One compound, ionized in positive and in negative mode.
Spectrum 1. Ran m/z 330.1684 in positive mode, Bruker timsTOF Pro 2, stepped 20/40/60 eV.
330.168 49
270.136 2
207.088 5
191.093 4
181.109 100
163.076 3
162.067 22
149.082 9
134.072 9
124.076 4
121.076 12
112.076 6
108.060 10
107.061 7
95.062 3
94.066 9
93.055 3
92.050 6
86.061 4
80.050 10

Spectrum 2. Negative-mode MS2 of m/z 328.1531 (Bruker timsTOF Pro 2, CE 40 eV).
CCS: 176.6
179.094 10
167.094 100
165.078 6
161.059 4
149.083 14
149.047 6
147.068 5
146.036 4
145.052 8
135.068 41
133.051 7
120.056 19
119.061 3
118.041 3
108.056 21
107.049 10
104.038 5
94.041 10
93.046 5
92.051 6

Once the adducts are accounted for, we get 329.1611 from 330.1684 as [M+H]+; 329.1604 from 328.1531 as [M-H]-.
Identify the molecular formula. C15H19N7O2. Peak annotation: from the [M-H]- precursor, 167.094 C7H11N4O-; 149.083 C7H9N4-; 135.068 C6H7N4-; 120.056 C6H6N3-; 108.056 C5H6N3-. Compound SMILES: COC1CN(Cc2cc(-c3cnn(C)c3)no2)CC1c1c[nH]nn1.
